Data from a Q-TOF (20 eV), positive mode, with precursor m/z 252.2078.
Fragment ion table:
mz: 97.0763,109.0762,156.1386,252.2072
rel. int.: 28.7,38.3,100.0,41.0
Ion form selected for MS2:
[M+H]+
Which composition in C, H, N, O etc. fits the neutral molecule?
C14H25N3O
Assign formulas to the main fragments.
156.1386 C9H18NO+, 109.0762 C6H9N2+, 97.0763 C5H9N2+
Mass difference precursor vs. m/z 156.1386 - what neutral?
C5H8N2
Canonical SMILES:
CCn1ccnc1CN1CC(C)(C)CCC1CO
Which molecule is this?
{1-[(1-ethyl-1H-imidazol-2-yl)methyl]-5,5-dimethylpiperidin-2-yl}methanol
